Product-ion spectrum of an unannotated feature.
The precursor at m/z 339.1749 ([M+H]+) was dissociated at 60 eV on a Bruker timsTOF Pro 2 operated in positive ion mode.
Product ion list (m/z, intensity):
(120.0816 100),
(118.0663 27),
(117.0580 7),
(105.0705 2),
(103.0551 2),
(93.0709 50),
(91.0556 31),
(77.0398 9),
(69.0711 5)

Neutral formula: C17H26N2O3S
Structure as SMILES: C(c1ccccc1CNC(=O)C1CCCC1)S(=O)(=O)NC(C)C
